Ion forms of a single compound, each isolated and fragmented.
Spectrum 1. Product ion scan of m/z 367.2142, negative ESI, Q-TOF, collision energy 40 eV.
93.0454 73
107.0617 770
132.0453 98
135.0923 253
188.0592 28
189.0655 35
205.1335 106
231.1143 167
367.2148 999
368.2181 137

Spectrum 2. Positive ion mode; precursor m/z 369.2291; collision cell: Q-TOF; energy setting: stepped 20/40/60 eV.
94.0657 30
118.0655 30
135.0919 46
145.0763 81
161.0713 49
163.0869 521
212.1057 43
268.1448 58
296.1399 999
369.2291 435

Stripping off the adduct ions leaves 368.2215 from 367.2142 as [M-H]-; 368.2218 from 369.2291 as [M+H]+.
Q: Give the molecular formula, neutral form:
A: C21H28N4O2
Q: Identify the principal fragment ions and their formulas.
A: from the [M-H]- precursor, 231.1143 C13H15N2O2-; 205.1335 C12H17N2O-; 135.0923 C8H11N2-; 132.0453 C8H6NO-; 93.0454 C5H5N2-
Q: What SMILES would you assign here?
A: Cc1ncc(C(=O)Nc2ccc(C)c(C(=O)N(C)C(C)C)c2)c(C(C)C)n1
